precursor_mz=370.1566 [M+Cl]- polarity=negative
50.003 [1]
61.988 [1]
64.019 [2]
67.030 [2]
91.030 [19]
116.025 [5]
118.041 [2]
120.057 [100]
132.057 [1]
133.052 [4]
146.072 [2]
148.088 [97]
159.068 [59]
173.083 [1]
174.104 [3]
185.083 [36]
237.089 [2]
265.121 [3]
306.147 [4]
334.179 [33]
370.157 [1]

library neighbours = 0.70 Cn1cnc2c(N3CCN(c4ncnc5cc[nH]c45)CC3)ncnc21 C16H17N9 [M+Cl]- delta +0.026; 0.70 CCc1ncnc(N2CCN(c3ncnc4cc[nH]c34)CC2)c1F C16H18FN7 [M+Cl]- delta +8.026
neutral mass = 335.1858
formula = C18H21N7
rdbe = 12
smiles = c1nc(C2CCC2)cc(N2CCN(c3ncnc4cc[nH]c34)CC2)n1
instrument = Orbitrap ID-X, MSn scans merged into one pseudo-MS2
collision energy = stepped or merged NCE 15/20/40/60
